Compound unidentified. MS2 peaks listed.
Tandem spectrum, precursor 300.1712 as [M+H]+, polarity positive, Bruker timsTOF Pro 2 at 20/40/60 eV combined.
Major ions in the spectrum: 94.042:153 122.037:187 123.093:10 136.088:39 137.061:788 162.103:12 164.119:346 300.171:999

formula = C17H21N3O2
smiles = COc1ccc(CNc2nc(C)nc3c2CCCC3)cc1O
